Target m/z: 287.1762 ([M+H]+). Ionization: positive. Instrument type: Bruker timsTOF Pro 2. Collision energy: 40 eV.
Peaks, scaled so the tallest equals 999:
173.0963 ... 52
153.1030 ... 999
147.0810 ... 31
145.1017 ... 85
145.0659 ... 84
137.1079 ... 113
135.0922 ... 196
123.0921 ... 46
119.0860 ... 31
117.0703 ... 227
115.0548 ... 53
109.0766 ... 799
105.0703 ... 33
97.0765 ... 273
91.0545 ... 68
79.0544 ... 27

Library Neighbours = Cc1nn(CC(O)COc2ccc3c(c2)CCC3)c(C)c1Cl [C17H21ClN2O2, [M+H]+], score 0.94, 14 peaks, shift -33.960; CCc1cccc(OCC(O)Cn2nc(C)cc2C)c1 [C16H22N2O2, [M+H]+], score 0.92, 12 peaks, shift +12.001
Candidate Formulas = C8H24FN6O2P (+2.4 ppm), C17H22N2O2 (+2.8 ppm), C11H24F2N2O4 (-5.2 ppm), C10H19FN8O (+8.2 ppm); 17 CHNOPSFCl formulas within 10 ppm
Formula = C17H22N2O2
Diagnostic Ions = 91.0545 = benzyl/tropylium
Rdbe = 8
Smiles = Cc1cc(C)n(CC(O)COc2ccc3c(c2)CCC3)n1
Name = 1-(2,3-dihydro-1H-inden-5-yloxy)-3-(3,5-dimethyl-1H-pyrazol-1-yl)propan-2-ol
